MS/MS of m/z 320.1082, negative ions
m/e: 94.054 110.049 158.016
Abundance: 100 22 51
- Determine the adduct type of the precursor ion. [M-H]-
- Theoretical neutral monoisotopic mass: 321.1147
- Which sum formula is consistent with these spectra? C15H19N3O3S
- What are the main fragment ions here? 94.054 C5H6N2-
- Which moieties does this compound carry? aniline nitrogen, sulfonamide, benzene ring, pyrazole
- Output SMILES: Cc1ccc2c(c1)OC(C)CN2S(=O)(=O)c1c(C)n[nH]c1C
- Name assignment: 4-[(3,5-dimethyl-1H-pyrazol-4-yl)sulfonyl]-2,7-dimethyl-3,4-dihydro-2H-1,4-benzoxazine
- Instrument: Bruker timsTOF Pro 2
- CE: 40 eV
- CCS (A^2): 170.2
